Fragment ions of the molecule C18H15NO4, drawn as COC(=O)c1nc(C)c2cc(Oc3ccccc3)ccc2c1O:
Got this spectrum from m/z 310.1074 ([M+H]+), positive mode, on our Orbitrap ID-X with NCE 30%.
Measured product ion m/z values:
222.0915(65) <C15H12NO+>
250.0863(142) <C16H12NO2+>
268.0970(515) <C16H14NO3+>
278.0816(60) <C17H12NO3+>
296.0919(1000) <C17H14NO4+>
310.1076(96) <C18H16NO4+>
